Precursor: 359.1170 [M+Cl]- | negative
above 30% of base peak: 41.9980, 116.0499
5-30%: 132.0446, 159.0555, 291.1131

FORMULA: C19H20N2O3
PRECURSOR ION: C19H20ClN2O3-
DIAGNOSTIC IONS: 41.9980 = cyanate
SMILES: COc1cccc(C(CNC(=O)c2cc3ccccc3[nH]2)OC)c1
INSTRUMENT: Orbitrap ID-X
COLLISION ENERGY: NCE 60
